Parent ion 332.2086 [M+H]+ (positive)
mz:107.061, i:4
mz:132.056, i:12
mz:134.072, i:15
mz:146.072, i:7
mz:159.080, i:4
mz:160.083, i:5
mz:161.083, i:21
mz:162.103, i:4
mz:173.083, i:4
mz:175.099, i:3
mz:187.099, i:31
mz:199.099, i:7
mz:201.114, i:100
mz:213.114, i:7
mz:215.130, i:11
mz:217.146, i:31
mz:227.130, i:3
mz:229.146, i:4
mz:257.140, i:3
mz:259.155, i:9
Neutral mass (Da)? 331.2008. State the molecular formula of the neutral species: C17H25N5O2. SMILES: CC(=O)NCC1CN(c2nccn3nc(C(C)(C)C)cc23)CCO1. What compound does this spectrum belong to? N-[(4-{2-tert-butylpyrazolo[1,5-a]pyrazin-4-yl}morpholin-2-yl)methyl]acetamide. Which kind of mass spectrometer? Bruker timsTOF Pro 2. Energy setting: 60 eV. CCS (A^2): 184.5.
